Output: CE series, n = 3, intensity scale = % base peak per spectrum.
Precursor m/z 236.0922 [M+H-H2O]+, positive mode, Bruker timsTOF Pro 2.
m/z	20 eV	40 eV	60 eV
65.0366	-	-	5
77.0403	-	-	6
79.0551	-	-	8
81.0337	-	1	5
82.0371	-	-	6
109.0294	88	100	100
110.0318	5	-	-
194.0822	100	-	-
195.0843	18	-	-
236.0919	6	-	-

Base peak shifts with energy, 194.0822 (C10H12NO3+) first, then 109.0294 (C6H5O2+) at the top of the ramp.
{"fragments": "194.0822 C10H12NO3+; 109.0294 C6H5O2+", "formula": "C12H15NO5", "smiles": "Cc1ccoc1C(=O)N1CCOCC1CC(=O)O"}
